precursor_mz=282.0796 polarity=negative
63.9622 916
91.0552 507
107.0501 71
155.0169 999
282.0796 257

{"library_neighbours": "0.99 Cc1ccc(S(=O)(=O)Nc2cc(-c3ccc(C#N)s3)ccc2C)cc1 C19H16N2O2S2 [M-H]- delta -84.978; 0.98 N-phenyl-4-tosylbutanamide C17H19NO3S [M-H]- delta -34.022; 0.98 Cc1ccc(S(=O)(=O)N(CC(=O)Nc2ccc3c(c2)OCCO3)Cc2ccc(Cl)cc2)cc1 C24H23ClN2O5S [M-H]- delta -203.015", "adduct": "[M-H]-", "candidate_formulas": "C8H18ClN5O2S (-0.3 ppm), C16H14ClN3 (-2.6 ppm), C13H17NO4S (-3.4 ppm), C13H14FNO5 (+4.5 ppm); 13 CHNOPSFCl formulas within 5 ppm", "formula": "C13H17NO4S", "smiles": "Cc1ccc(S(=O)(=O)N2CCCCC2C(=O)O)cc1", "instrument": "Orbitrap ID-X, MSn scans merged into one pseudo-MS2", "collision_energy": "merged NCE 20/30/40/60"}
